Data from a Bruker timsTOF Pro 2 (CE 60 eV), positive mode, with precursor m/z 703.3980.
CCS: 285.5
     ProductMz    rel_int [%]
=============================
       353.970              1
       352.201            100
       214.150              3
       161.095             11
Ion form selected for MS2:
[2M+H]+
What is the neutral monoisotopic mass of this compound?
351.1947
From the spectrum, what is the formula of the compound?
C21H25N3O2
Fragment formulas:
352.201 C21H26N3O2+, 161.095 C11H13O+
Rings/DBs:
11
Which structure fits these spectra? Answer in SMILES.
C1CN(C(=O)c2ccc(C(C)(C)C)cc2)CCN1C(=O)c1ccncc1
